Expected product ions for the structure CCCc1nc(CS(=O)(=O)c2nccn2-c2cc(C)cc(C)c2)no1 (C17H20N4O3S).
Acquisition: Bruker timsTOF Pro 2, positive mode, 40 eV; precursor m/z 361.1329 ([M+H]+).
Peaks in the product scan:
```
121.0653: I = 5
131.0735: I = 3
132.0812: I = 5
144.0814: I = 3
145.0883: I = 4
160.0767: I = 28
172.1004: I = 5 C11H12N2+
173.1081: I = 100 C11H13N2+
176.0409: I = 9 C9H8N2S+
176.0537: I = 6
177.0490: I = 4 C9H9N2S+
183.0927: I = 3
191.0647: I = 20 C10H11N2S+
200.1194: I = 9
219.0599: I = 13 C11H11N2OS+
227.1305: I = 3
237.0708: I = 3 C11H13N2O2S+
291.0923: I = 7 C13H15N4O2S+
```
